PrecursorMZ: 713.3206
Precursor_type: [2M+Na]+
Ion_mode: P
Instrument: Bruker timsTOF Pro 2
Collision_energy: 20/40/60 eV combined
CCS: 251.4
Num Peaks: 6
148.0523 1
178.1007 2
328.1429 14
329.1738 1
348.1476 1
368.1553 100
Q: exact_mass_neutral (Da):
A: 345.1664
Q: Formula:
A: C16H22F3N3O2
Q: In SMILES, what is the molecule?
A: O=C(NC1CCCN(c2ccccc2F)C1)N(CCO)CC(F)F
